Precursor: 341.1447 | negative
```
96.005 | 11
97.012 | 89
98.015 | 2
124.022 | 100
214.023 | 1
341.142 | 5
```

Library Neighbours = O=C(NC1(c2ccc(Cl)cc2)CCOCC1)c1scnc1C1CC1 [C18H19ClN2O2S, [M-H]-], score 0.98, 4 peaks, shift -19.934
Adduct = [M-H]-
Neutral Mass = 342.1514
Candidate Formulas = C14H25ClF2N2O3 (-0.6 ppm), C18H22N4OS (+1.6 ppm), C14H27FO6S (+2.2 ppm), C12H25Cl2FN6 (+5.3 ppm); 54 CHNOPSFCl formulas within 10 ppm
Formula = C18H22N4OS
Smiles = Cc1ccc(N2CCC(NC(=O)c3scnc3C3CC3)CC2)nc1
Instrument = Bruker timsTOF Pro 2
Collision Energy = 20/40/60 eV combined
Ccs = 192.6
